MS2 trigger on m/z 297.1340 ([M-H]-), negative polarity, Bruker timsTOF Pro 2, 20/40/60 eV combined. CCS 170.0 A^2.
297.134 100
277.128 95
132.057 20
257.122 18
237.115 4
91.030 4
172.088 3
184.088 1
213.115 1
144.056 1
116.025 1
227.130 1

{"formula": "C14H17F3N4", "precursor_ion": "C14H16F3N4-", "fragments": "277.128 C14H15F2N4-, 257.122 C14H14FN4-, 237.115 C14H13N4-, 172.088 C10H10N3-, 132.057 C7H6N3-", "rdbe": "7", "smiles": "Cc1nc(NCC2CCN(CC(F)(F)F)C2)ccc1C#N"}
